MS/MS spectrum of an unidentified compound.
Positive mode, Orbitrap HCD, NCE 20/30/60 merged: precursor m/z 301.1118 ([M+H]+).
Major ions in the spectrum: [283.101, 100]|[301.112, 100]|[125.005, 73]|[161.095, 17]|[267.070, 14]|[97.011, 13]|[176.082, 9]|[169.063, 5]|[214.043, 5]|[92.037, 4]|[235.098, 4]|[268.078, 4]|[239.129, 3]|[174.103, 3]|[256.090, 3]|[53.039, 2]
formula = C15H16N4OS
smiles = Cc1ccsc1C(=O)Nc1cccn2nc(C(C)C)nc12
name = 3-METHYL-N-[2-(PROPAN-2-YL)-[1,2,4]TRIAZOLO[1,5-A]PYRIDIN-8-YL]THIOPHENE-2-CARBOXAMIDE
